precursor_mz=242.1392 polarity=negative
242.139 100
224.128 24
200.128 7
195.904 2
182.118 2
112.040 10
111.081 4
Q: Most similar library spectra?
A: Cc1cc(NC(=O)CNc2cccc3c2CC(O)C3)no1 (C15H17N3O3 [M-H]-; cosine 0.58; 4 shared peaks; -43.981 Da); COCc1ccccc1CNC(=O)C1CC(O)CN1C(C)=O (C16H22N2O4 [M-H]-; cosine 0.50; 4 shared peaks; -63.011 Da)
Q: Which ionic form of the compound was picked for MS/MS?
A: [M-H]-
Q: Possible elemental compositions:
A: C12H21NO4 (-2.4 ppm), C13H22FNS (+3.2 ppm)
Q: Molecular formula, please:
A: C12H21NO4
Q: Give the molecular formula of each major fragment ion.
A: 224.128 C12H18NO3-; 200.128 C10H18NO3-; 112.040 C5H6NO2-; 111.081 C7H11O-
Q: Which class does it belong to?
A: Fatty Acyls / Fatty acids and conjugates
Q: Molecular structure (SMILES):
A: CC(=O)NC(C)C(=O)CCCCC(C)C(=O)O
Q: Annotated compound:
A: 8-acetamido-2-methyl-7-oxononanoic acid
Q: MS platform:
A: Orbitrap ID-X
Q: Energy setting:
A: 20% (normalized)
